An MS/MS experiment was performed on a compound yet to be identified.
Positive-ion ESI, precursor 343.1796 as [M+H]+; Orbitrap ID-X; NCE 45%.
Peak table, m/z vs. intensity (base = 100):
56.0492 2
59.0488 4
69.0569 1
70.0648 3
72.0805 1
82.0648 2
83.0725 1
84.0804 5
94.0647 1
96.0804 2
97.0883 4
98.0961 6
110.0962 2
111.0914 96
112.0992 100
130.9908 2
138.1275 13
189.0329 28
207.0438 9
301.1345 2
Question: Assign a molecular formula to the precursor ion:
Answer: C15H27N4O3S+
Question: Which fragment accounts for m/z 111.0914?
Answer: C6H11N2+
Question: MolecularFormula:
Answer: C15H26N4O3S
Question: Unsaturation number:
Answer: 5
Question: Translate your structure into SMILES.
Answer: O=S(=O)(c1cnn(CCOC)c1)N1CC(N2CCCC2)CC1C
